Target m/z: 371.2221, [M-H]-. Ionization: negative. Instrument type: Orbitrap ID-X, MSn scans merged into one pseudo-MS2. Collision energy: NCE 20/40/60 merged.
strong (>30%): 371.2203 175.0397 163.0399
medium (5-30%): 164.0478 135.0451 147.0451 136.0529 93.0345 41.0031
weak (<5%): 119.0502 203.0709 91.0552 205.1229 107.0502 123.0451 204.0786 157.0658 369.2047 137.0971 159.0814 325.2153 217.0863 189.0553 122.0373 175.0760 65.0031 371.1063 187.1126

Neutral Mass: 372.2301
Formula: C23H32O4
Precursor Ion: C23H31O4-
Class: Organooxygen compounds / Carbonyl compounds
Groups: ketone, aldehyde, phenol, benzene ring
Smiles: CC(=CCc1c(O)cc(C)c(C=O)c1O)CCC1(C)C(C)CCC(=O)C1C
Name: LL-Z1272.Episilon
